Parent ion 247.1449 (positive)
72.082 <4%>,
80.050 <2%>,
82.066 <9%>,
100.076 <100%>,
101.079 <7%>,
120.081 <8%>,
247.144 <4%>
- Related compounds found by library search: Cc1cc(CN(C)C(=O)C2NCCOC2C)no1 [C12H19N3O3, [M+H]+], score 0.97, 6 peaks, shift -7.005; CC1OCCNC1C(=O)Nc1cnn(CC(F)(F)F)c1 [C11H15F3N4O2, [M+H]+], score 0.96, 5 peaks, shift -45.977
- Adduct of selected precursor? [M+H]+
- Molecular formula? C14H18N2O2
- Product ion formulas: 120.081 C8H10N+; 100.076 C5H10NO+; 82.066 C5H8N+
- Seeing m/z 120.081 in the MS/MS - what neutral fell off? C6H9NO2
- Structure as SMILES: O1CCNC(C(=O)N2CCc3ccccc32)C1C
- Instrument: Bruker timsTOF Pro 2
- Which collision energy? 20/40/60 eV combined
- CCS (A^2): 157.8
